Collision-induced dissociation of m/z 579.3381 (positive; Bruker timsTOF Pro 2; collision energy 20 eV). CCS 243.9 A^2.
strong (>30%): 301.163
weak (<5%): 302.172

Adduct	[2M+Na]+
Neutral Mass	278.1743
Formula	C14H22N4O2
